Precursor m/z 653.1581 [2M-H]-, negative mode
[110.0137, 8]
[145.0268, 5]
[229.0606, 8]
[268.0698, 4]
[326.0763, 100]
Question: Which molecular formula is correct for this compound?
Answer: C14H12F3N3O3
Question: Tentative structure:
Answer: O=C(Cn1[nH]c(=O)ccc1=O)NCc1cccc(C(F)(F)F)c1
Question: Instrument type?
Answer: Bruker timsTOF Pro 2
Question: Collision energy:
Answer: 20/40/60 eV combined
Question: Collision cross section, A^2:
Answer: 233.7
